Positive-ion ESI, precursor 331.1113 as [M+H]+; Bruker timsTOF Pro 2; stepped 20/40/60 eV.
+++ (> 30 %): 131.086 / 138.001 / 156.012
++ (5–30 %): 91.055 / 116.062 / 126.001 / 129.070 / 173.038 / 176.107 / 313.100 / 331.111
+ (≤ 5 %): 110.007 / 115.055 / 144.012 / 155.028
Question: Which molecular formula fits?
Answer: C17H18N2O3S
Question: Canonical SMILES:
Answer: O=C(O)c1csc(CCNC(=O)C2CCCc3ccccc32)n1
